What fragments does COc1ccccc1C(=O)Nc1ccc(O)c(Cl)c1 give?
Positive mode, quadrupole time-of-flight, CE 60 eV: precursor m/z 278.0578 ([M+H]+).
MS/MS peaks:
above 30% of base peak: 77.0396 [C6H5+] 92.0266 135.0451 [C8H7O2+] | 5-30%: 105.0342 [C7H5O+] 120.0217 | below 5%: 79.0549 [C6H7+]
CCS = 161.2
